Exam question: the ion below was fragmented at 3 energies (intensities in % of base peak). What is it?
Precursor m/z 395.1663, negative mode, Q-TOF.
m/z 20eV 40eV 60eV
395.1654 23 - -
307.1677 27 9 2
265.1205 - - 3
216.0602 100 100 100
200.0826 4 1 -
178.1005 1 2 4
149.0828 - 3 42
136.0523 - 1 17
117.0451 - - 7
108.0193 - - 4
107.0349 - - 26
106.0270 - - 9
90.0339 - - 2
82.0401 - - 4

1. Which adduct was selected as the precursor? [M-H]-
2. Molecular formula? C20H24N6OS
3. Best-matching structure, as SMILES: CC(Sc1nc(C2CC2)n(-c2ccccc2)n1)C(=O)Nc1ccnn1C(C)C
